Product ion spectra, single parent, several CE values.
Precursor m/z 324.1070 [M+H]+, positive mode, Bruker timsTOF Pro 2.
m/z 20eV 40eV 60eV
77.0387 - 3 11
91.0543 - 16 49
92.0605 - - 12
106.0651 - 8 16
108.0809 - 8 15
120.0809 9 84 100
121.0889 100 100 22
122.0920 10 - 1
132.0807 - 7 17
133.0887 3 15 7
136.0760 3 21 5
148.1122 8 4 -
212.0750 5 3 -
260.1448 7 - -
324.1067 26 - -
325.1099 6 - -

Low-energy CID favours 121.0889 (C8H11N+), whereas high-energy CID favours 120.0809 (C8H10N+).
Question: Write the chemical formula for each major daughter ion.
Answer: 121.0889 C8H11N+, 120.0809 C8H10N+, 108.0809 C7H10N+, 106.0651 C7H8N+, 91.0543 C7H7+, 77.0387 C6H5+
Question: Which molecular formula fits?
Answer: C16H18FNO3S
Question: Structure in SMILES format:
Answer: Cc1ccc(N(C)S(=O)(=O)CCOc2ccc(F)cc2)cc1
